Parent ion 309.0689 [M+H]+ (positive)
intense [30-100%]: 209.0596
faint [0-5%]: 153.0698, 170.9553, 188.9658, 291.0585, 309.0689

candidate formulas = C7H16ClF2N4O3P (-0.1 ppm), C17H12N2O2S (-1.1 ppm), C10H17F4O2PS (-2.2 ppm), C25H8 (-3.2 ppm); 36 CHNOPSFCl formulas within 5 ppm
formula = C17H12N2O2S
fragments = 291.0585 C17H11N2OS+, 209.0596 C14H9O2+
neutral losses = H2O (water) to 291.0585
groups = amide, ketone, benzene ring, thiazole
smiles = O=C(Nc1nccs1)c1ccc(C(=O)c2ccccc2)cc1
instrument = Orbitrap ID-X
collision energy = 30% (normalized)
